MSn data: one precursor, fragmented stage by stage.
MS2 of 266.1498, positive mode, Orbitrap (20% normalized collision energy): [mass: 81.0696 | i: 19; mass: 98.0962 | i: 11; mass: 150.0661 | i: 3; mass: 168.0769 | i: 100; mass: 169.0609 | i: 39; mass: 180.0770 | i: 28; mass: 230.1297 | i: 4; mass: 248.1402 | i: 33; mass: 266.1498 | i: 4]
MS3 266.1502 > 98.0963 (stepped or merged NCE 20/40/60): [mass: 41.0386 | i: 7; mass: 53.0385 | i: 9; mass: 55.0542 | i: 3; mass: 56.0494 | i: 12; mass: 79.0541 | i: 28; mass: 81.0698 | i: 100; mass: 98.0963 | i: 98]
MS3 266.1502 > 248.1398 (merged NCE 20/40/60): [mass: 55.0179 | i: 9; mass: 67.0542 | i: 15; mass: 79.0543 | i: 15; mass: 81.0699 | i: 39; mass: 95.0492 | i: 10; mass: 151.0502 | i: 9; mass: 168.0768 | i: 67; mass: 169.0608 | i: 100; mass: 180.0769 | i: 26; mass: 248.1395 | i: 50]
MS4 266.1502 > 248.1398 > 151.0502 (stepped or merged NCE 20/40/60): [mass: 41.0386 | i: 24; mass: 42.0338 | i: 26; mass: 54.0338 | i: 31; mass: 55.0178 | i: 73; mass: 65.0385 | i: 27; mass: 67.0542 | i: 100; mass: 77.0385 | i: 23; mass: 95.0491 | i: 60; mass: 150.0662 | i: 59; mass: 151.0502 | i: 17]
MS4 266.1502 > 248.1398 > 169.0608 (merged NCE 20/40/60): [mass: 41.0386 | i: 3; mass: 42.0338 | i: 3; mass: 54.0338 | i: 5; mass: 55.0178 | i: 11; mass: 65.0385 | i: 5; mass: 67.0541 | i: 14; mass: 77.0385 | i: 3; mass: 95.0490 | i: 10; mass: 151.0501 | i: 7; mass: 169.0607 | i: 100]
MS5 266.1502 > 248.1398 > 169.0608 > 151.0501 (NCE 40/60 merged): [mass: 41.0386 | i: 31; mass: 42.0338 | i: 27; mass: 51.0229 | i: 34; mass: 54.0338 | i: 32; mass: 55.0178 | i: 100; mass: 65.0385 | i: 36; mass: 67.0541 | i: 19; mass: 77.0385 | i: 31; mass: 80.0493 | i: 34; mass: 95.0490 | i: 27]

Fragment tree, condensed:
C13H20N3O3+ -(C7H8N2O3)-> C6H12N+
C13H20N3O3+ -(H2O)-> C13H18N3O2+ -(C6H11N)-> C7H7N2O2+
Q: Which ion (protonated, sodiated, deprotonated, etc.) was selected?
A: [M+H]+
Q: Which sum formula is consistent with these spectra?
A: C13H19N3O3
Q: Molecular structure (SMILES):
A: Cc1n[nH]c(=O)c(C(=O)NCC2CCCC2O)c1C
